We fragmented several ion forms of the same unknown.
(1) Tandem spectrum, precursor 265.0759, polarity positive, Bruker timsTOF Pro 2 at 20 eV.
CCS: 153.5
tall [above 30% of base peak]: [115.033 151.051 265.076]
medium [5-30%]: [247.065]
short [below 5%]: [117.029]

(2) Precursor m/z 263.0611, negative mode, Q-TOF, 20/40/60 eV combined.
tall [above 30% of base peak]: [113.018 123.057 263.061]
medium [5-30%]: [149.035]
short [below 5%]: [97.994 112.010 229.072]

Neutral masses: 264.0686 from 265.0759 as [M+H]+, 264.0684 from 263.0611 as [M-H]-.
Formula: C11H12N4O2S
Fragments: from the [M+H]+ precursor, 247.065 C11H11N4OS+, 151.051 C7H7N2O2+, 115.033 C4H7N2S+
Smiles: Cc1cnc(NC(=O)c2c(C)c(C)n[nH]c2=O)s1
